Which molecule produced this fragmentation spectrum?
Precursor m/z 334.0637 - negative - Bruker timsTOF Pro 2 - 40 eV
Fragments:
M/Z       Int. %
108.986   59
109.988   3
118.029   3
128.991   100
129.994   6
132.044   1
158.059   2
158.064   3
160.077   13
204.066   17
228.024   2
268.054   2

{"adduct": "[M-H]-", "formula": "C17H15ClFNO3", "groups": "carboxylic acid; amide; benzene ring; aryl fluoride; aryl chloride", "smiles": "CC(Cc1ccc(NC(=O)c2ccc(Cl)cc2F)cc1)C(=O)O"}
